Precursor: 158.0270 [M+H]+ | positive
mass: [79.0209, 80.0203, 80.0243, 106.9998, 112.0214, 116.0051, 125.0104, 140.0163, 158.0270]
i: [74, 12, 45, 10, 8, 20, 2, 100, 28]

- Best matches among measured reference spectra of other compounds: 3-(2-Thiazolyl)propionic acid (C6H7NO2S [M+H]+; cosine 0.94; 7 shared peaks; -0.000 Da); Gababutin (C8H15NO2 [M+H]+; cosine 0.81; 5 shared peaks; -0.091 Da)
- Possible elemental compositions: C6H7NO2S (-0.2 ppm), C4HF2N5 (-1.8 ppm)
- MolecularFormula: C6H7NO2S
- Formula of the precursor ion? C6H8NO2S+
- 2D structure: O=C(O)CCc1cscn1
- Which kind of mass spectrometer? Orbitrap ID-X
- CE: NCE 15%
